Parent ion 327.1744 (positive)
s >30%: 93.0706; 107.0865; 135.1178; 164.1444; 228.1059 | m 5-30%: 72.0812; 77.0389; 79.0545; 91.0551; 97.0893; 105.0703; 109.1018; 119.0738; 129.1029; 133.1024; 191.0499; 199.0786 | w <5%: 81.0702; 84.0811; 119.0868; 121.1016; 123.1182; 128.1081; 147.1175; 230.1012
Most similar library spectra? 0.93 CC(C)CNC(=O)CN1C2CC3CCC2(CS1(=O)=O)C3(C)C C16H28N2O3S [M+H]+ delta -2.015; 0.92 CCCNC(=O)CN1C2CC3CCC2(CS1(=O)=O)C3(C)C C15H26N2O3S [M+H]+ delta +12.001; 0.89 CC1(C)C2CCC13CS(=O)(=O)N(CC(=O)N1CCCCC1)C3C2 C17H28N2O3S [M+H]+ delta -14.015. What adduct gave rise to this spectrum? [M+H]+. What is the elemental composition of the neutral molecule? C16H26N2O3S. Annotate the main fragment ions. 135.1178 C10H15+, 107.0865 C8H11+, 93.0706 C7H9+. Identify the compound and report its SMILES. CC1(C)C2CCC13CS(=O)(=O)N(CC(=O)N(C)C1CC1)C3C2. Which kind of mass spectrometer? Bruker timsTOF Pro 2. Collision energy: 40 eV. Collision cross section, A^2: 173.3.
